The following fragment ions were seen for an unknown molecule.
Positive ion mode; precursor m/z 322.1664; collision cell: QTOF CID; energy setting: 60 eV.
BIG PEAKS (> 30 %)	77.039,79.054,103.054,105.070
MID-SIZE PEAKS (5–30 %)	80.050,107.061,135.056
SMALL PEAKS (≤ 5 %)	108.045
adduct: [M+H]+
formula: C18H19N5O
smiles: CC(c1ccccc1)n1cc(NC(=O)c2c[nH]nc2C2CC2)cn1
name: 3-cyclopropyl-N-[1-(1-phenylethyl)-1H-pyrazol-4-yl]-1H-pyrazole-4-carboxamide
